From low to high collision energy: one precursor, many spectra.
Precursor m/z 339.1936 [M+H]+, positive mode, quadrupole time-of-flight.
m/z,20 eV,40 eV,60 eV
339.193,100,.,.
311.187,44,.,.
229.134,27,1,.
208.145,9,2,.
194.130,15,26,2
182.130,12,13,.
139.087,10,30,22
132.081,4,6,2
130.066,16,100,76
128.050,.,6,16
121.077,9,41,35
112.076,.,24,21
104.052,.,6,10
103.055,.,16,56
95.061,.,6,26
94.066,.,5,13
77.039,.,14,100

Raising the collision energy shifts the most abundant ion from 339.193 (C18H23N6O+) to 77.039 (C6H5+).
Fragment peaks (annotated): 194.130 C10H16N3O+; 182.130 C9H16N3O+; 139.087 C7H11N2O+; 121.077 C7H9N2+; 112.076 C6H10NO+; 95.061 C5H7N2+; 94.066 C6H8N+; 77.039 C6H5+. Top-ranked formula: C18H22N6O. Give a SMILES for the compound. Cc1cnn(CC2CN(Cc3cn(-c4ccccc4)nn3)CCO2)c1. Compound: 2-[(4-methyl-1H-pyrazol-1-yl)methyl]-4-[(1-phenyl-1H-1,2,3-triazol-4-yl)methyl]morpholine.
